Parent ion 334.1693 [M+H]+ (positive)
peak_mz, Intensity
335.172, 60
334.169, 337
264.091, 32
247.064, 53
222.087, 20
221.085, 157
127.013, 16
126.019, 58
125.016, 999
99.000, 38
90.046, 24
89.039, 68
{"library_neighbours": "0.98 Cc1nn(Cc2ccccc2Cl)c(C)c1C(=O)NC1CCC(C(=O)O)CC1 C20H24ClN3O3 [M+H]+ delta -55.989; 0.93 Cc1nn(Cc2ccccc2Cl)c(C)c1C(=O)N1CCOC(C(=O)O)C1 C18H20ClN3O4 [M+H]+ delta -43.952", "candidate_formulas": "C16H29ClNO2P (-1.3 ppm), C8H25ClFN9S (-1.8 ppm), C18H24ClN3O (+3.7 ppm), C10H25F2N5O3S (-7.8 ppm), C11H21ClFN9 (+8.3 ppm); 34 CHNOPSFCl formulas within 10 ppm", "formula": "C18H24ClN3O", "fragments": "264.091 C13H15ClN3O+, 247.064 C13H12ClN2O+, 221.085 C12H14ClN2+, 125.016 C7H6Cl+, 89.039 C7H5+", "groups": "amide; benzene ring; pyrazole; aryl chloride", "smiles": "CCC(CC)NC(=O)c1c(C)nn(Cc2ccccc2Cl)c1C", "instrument": "Bruker timsTOF Pro 2", "collision_energy": "20/40/60 eV combined"}
